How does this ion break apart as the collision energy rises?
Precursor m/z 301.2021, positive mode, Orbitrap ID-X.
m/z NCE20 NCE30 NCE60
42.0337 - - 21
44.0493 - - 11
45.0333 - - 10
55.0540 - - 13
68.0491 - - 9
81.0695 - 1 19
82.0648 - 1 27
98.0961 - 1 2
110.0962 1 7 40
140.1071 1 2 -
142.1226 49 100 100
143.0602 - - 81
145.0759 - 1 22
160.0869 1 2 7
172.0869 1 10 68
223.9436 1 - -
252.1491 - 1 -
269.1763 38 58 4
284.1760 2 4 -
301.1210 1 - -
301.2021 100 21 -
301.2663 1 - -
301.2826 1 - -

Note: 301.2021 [C17H25N4O+] is the top peak at low CE, replaced by 142.1226 [C8H16NO+] once the energy is high.
- Adduct: [M+H]+
- Fragment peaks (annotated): 269.1763 C16H21N4+; 172.0869 C10H10N3+; 145.0759 C9H9N2+; 143.0602 C9H7N2+; 142.1226 C8H16NO+; 110.0962 C7H12N+; 82.0648 C5H8N+; 81.0695 C6H9+
- Provide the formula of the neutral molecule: C17H24N4O
- Proposed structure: COCC1(CNc2nc3ccccc3nc2C)CCNCC1
